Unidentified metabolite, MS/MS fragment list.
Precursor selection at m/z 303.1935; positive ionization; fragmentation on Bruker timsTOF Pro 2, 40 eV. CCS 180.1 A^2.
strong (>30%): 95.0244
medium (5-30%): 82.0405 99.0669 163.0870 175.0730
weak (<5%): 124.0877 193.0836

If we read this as [M+H]+, the neutral should be 303.1935 - 1.0073 = 302.1862 Da.
Mass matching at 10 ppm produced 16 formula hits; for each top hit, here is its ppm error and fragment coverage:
C12H23FN6O2 -1.4 ppm, 81%
C15H22N6O +2.4 ppm, 100%
C13H27N4O2P -3.1 ppm, 94%
Given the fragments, C15H22N6O is the most plausible formula (+2.4 ppm; RDBE 8).
Fragment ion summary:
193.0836 C7H9N6O+, loss of C8H14
175.0730 C7H7N6+, loss of C8H16O
163.0870 C9H11N2O+, loss of C6H12N4
99.0669 C3H7N4+, loss of C12H16N2O
95.0244 C4H3N2O+, loss of C11H20N4
82.0405 C3H4N3+, loss of C12H19N3O
These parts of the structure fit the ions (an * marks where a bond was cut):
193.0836 *n1nccc1C(=O)NCc1ncnn1*
163.0870 *C(=O)c1ccnn1C1CCCC1
99.0669 *NCc1ncnn1*
95.0244 *C(=O)c1ccnn1*
Conclusion: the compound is CC(C)n1ncnc1CNC(=O)c1ccnn1C1CCCC1, formula C15H22N6O.
